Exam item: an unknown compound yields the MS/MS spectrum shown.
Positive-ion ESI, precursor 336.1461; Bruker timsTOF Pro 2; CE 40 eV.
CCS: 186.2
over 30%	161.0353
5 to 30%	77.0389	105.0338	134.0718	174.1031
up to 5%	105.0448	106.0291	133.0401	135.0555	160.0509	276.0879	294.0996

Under [M+H]+, neutral M equals 336.1461 - 1.0073 = 335.1388 Da.
Mass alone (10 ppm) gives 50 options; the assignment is C18H17N5O2, error +1.8 ppm, RDBE 13.
Annotated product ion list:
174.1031 C10H12N3+, loss of C8H6N2O2
161.0353 C8H5N2O2+, loss of C10H13N3
160.0509 C8H6N3O+, loss of C10H12N2O
134.0718 C7H8N3+, loss of C11H10N2O2
133.0401 C7H5N2O+, loss of C11H13N3O
77.0389 C6H5+, loss of C12H13N5O2; phenyl
Which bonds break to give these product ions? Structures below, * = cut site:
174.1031 *Nc1ccc2cnn(C(C)C)c2c1
161.0353 *C(=O)c1cc(-c2ccco2)[nH]n1
160.0509 *C(=O)Nc1ccc2cnn(*)c2c1
134.0718 *Nc1ccc2cnn(*)c2c1
All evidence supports C18H17N5O2 with the connectivity CC(C)n1ncc2ccc(NC(=O)c3cc(-c4ccco4)[nH]n3)cc21.
